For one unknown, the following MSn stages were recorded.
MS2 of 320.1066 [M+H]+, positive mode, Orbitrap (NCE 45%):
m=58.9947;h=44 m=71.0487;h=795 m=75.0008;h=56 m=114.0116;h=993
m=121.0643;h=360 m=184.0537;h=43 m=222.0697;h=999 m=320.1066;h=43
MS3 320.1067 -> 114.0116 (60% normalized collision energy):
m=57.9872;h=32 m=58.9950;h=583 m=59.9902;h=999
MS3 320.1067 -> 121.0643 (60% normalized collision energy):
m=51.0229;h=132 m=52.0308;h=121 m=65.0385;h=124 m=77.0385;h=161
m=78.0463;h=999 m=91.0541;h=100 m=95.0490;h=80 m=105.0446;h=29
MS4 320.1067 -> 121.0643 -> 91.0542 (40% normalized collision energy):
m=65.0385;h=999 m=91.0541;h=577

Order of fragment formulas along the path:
C15H18N3O3S+ -(C12H14O3)-> C3H4N3S+
C15H18N3O3S+ -(C7H9N3O2S)-> C8H9O+ -(CH2O)-> C7H7+
Formula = C15H17N3O3S
Name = N-[5-(4-methoxybenzyl)-1,3,4-thiadiazol-2-yl]tetrahydro-2-furancarboxamide
Smiles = COc1ccc(Cc2nnc(NC(=O)C3CCCO3)s2)cc1
